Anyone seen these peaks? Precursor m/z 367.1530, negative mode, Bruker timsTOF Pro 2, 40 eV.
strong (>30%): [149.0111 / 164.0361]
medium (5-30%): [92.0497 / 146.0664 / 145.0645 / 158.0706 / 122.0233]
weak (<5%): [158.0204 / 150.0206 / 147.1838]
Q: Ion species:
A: [M-H]-
Q: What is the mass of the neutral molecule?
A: 368.1597
Q: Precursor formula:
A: C18H19N6O3-
Q: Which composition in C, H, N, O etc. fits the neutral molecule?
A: C18H20N6O3
Q: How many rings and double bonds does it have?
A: 12
Q: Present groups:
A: amide; methoxy; aniline nitrogen; benzene ring
Q: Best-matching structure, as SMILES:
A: COc1ccc(NC(=O)CNc2cccc(-n3nnnc3C)c2)cc1OC
Q: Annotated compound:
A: N-(3,4-dimethoxyphenyl)-2-{[3-(5-methyl-1H-1,2,3,4-tetrazol-1-yl)phenyl]amino}acetamide
